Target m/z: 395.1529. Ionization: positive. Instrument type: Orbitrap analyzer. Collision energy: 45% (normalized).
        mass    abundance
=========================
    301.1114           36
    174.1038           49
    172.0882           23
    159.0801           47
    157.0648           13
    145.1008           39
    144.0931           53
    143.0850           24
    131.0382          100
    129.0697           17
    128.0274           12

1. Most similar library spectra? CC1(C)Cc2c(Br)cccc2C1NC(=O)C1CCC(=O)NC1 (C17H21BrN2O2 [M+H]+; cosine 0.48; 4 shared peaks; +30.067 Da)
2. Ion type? [M+H]+
3. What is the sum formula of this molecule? C21H22N4O2S
4. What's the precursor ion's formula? C21H23N4O2S+
5. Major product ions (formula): 301.1114 C15H17N4OS+, 174.1038 C12H14O+, 172.0882 C12H12O+, 159.0801 C11H11O+, 145.1008 C11H13+, 144.0931 C11H12+, 143.0850 C11H11+, 131.0382 C3H7N4S+
6. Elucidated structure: Nn1c(COc2ccccc2)nnc1SCC(=O)c1ccc2c(c1)CCCC2
7. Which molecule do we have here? 2-{[4-amino-5-(phenoxymethyl)-4H-1,2,4-triazol-3-yl]sulfanyl}-1-(5,6,7,8-tetrahydro-2-naphthalenyl)ethanone
